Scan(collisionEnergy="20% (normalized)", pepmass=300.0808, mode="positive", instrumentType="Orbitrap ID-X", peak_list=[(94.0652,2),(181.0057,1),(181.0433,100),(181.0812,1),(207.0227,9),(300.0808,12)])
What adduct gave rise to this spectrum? [M+H]+
Which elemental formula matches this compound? C15H13N3O2S
Main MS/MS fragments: 207.0227 C9H7N2O2S+; 181.0433 C8H9N2OS+
From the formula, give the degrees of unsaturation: 11
Which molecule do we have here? Frentizole
Identify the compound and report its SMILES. COc1ccc2nc(NC(=O)Nc3ccccc3)sc2c1
